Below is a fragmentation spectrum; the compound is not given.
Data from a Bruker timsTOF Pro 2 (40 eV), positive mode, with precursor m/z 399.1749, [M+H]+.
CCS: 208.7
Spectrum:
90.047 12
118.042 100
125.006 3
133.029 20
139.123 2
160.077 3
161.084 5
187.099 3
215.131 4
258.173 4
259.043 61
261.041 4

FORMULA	C22H26N2O3S
GROUPS	amide; sulfone; tertiary amine; benzene ring; piperazine
SMILES	O=C(c1ccc(CS(=O)(=O)c2ccccc2)cc1)N1CCN(CC2CC2)CC1
